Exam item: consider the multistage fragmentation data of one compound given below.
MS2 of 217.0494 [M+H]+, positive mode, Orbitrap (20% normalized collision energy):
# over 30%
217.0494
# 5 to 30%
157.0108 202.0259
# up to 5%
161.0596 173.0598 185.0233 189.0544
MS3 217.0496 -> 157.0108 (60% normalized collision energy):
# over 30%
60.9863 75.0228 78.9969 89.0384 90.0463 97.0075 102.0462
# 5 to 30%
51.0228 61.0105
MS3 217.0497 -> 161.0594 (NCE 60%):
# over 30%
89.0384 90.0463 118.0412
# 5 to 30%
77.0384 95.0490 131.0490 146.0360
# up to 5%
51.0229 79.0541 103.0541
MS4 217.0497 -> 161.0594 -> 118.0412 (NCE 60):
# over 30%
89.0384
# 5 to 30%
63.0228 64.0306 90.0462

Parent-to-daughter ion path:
C12H9O4+ -(C2O2)-> C10H9O2+ -(C2H3O)-> C8H6O+
{"formula": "C12H8O4", "class": "Phenylpropanoids and polyketides > Coumarins and derivatives > Furanocoumarins", "smiles": "c12ccoc1c(OC)c1oc(=O)ccc1c2", "name": "methoxsalen"}
